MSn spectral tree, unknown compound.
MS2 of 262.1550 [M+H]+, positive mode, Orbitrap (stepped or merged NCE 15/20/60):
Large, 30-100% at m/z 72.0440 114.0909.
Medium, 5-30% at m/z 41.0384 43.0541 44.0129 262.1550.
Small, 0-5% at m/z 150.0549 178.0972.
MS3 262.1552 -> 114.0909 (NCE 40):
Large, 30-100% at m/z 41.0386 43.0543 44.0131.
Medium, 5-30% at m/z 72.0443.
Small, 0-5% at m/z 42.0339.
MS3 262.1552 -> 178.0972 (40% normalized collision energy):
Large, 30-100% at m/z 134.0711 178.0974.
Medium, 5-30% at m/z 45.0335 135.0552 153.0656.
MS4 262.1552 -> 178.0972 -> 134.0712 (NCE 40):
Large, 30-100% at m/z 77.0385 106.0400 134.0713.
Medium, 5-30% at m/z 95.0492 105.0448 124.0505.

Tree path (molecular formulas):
C14H20N3O2+ -(C8H8N2O)-> C6H12NO+
C14H20N3O2+ -(C5H8O)-> C9H12N3O+ -(C2H4O)-> C7H8N3+
Formula	C14H19N3O2
Smiles	CCN(C(=O)NCc1noc2ccccc12)C(C)C
